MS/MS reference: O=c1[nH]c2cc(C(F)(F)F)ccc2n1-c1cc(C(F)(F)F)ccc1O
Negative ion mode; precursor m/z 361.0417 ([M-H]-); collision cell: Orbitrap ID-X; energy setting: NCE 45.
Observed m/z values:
[41.9980,20.7] "CNO-" / [293.0341,5.4] "C14H5F4N2O-" / [297.0439,14.2] "C14H6F5N2-" / [298.0280,27.1] / [301.0212,6.0] / [318.0341,50.9] / [321.0278,11.1] "C15H5F4N2O2-" / [341.0335,100.0] "C15H6F5N2O2-" / [361.0399,55.4] "C15H7F6N2O2-"
